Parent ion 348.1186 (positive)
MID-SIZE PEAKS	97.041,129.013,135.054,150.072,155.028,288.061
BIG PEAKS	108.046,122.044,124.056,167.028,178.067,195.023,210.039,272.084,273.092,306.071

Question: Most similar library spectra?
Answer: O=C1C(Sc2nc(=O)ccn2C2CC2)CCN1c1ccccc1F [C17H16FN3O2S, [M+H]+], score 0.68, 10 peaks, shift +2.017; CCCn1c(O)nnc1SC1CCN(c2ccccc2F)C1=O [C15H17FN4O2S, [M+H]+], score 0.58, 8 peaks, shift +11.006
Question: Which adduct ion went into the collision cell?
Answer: [M+H]+
Question: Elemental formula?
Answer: C17H18FN3O2S
Question: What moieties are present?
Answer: lactam, thioether, benzene ring, pyrimidine, aryl fluoride
Question: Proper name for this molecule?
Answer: 2-{[1-(2-fluorophenyl)-2-oxopyrrolidin-3-yl]sulfanyl}-1-(propan-2-yl)-1,4-dihydropyrimidin-4-one
Question: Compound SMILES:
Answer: CC(C)n1ccc(=O)nc1SC1CCN(c2ccccc2F)C1=O
Question: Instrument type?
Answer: Bruker timsTOF Pro 2
Question: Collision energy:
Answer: 40 eV
Question: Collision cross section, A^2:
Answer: 180.1
